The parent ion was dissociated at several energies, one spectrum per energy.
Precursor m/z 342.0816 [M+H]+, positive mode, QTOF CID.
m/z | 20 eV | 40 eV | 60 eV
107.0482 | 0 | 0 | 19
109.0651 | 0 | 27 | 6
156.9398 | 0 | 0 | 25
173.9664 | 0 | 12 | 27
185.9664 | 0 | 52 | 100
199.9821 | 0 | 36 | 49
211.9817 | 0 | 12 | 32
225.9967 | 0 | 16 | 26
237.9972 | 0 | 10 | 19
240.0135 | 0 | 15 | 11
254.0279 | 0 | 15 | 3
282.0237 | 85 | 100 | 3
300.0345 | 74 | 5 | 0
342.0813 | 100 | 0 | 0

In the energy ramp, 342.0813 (C14H21BrN3O2+) starts as the base peak and 185.9664 (C5H5BrN3+) ends as it.
Fragments	300.0345 C11H15BrN3O2+, 282.0237 C11H13BrN3O+, 254.0279 C10H13BrN3+, 240.0135 C9H11BrN3+, 237.9972 C9H9BrN3+, 225.9967 C8H9BrN3+, 211.9817 C7H7BrN3+, 199.9821 C6H7BrN3+
Formula	C14H20BrN3O2
Smiles	CC(C)OC(=O)CC1CCCN(c2ncc(Br)cn2)C1
